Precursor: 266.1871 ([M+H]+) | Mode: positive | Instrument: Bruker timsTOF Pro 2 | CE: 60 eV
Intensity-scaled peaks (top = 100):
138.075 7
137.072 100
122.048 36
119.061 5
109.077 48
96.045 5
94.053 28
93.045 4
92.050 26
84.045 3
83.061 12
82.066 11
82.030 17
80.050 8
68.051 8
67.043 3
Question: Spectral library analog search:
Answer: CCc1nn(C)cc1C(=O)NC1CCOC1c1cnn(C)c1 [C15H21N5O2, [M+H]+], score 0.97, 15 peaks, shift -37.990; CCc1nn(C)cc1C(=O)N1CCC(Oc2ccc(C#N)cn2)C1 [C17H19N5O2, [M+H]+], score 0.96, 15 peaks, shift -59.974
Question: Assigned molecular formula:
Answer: C14H23N3O2
Question: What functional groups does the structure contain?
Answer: amide, methoxy, piperidine, pyrazole
Question: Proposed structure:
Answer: CCc1nn(C)cc1C(=O)N1CCC(C)(OC)CC1
